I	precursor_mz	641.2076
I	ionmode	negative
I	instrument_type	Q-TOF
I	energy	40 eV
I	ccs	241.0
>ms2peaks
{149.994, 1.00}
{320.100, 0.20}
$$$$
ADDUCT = [2M-H]-
FORMULA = C11H17F2N5O2S
PRECURSOR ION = C22H33F4N10O4S2-
RDBE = 5
GROUPS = amide, urea
SMILES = n1nc(NC(=O)NC(C)C(=O)NC(C)(C)C)sc1C(F)F
